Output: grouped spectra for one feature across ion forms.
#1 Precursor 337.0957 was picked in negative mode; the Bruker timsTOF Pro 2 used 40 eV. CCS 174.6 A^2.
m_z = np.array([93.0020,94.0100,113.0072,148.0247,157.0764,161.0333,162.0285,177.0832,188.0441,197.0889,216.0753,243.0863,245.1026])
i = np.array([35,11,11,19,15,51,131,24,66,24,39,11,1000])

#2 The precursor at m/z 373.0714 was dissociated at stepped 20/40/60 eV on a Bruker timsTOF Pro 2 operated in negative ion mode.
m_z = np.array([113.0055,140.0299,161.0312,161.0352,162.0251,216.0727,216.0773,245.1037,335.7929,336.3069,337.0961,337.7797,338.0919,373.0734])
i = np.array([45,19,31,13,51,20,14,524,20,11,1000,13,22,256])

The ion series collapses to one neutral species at 338.1030 from 337.0957 as [M-H]-, 338.1020 from 373.0714 as [M+Cl]-.
1. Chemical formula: C12H17F3N4O2S
2. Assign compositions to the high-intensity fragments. from the [M-H]- precursor, 245.1026 C10H12F3N4-, 216.0753 C9H9F3N3-, 188.0441 C7H5F3N3-, 162.0285 C5H3F3N3-, 161.0333 C6H4F3N2-
3. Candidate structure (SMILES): CCS(=O)(=O)N1CCC(Nc2ccc(C(F)(F)F)nn2)CC1
